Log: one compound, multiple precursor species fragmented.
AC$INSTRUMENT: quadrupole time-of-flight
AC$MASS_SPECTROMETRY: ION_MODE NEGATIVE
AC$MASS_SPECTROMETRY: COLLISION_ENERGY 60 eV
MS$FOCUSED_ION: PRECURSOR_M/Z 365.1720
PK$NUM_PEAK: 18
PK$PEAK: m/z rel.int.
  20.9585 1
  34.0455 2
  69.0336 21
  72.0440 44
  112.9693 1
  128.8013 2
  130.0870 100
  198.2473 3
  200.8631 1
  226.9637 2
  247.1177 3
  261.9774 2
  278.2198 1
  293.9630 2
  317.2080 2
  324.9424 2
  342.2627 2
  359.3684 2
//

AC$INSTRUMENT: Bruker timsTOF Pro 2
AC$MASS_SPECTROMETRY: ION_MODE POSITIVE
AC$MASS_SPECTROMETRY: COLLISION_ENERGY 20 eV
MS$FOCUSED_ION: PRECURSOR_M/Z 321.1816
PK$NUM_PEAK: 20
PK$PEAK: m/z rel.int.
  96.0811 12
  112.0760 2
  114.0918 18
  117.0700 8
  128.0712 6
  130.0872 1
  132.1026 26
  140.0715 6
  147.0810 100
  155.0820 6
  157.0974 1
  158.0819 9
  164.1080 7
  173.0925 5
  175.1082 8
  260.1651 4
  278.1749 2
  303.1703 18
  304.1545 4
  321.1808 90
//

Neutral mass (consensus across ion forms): 320.1738 from 365.1720 as [M+HCOO]-, 320.1743 from 321.1816 as [M+H]+
1. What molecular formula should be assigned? C17H24N2O4
2. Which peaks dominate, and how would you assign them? from the [M+HCOO]- precursor, 130.0870 C6H12NO2-; 72.0440 C3H6NO-; 69.0336 C4H5O-
3. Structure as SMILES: O=C(NCc1cccc2c1CCOC2)N1CCC(O)C(CO)C1
